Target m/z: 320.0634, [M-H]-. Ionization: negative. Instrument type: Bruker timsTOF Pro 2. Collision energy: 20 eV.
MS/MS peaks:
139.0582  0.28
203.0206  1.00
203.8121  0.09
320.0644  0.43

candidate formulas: C12H19NO5S2 (+0.7 ppm), C14H16N3O2PS (+1.8 ppm), C20H13ClFN (-4.3 ppm), C12H16FNO6S (+7.6 ppm), C8H10F3N9S (-7.9 ppm); 70 CHNOPSFCl formulas within 10 ppm
formula: C12H19NO5S2
smiles: CC(O)C(NS(=O)(=O)c1ccc(C(C)(C)C)s1)C(=O)O
name: (2S,3S)-2-(5-tert-butylthiophene-2-sulfonamido)-3-hydroxybutanoic acid
